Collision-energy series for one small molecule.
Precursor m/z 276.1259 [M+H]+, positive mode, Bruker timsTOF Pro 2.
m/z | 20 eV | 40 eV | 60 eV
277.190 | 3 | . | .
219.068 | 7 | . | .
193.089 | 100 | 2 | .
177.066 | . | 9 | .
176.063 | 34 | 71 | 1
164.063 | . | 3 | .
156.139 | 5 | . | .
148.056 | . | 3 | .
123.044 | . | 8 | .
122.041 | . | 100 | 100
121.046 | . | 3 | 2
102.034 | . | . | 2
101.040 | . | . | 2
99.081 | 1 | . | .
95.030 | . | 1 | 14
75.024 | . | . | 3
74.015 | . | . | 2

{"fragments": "193.089 C9H10FN4+; 176.063 C9H7FN3+; 95.030 C6H4F+", "formula": "C13H14FN5O", "smiles": "c1cc(F)ccc1-c1n[nH]c(CNC(=O)NC2CC2)n1"}
